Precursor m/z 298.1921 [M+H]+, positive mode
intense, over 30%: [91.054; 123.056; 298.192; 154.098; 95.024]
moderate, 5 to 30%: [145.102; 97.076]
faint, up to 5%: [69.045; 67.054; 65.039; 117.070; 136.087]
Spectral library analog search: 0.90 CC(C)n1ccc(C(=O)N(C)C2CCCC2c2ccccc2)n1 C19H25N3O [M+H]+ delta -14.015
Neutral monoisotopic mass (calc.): 297.1841
What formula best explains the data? C18H23N3O
Exercise: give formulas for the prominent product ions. 154.098 C7H12N3O+; 145.102 C11H13+; 123.056 C6H7N2O+; 97.076 C5H9N2+; 95.024 C4H3N2O+; 91.054 C7H7+; 69.045 C3H5N2+
Identify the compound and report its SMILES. CCn1cc(C(=O)N(C)C2CCCC2c2ccccc2)cn1
Instrument: Bruker timsTOF Pro 2
Collision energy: stepped 20/40/60 eV
CCS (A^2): 169.1
